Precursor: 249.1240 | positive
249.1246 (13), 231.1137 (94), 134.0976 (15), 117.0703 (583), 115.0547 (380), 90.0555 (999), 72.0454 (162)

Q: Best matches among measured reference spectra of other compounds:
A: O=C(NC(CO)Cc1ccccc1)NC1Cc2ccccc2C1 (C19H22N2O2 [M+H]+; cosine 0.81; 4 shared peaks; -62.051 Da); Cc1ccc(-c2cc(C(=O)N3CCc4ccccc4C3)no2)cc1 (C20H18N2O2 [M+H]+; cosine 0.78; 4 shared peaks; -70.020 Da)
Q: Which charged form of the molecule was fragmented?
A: [M+H]+
Q: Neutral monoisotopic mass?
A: 248.1161
Q: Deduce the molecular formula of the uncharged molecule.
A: C13H16N2O3
Q: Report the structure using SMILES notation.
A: O=C(O)CCNC(=O)NC1Cc2ccccc2C1
Q: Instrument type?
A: Bruker timsTOF Pro 2
Q: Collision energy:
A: stepped 20/40/60 eV
Q: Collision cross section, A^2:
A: 155.2
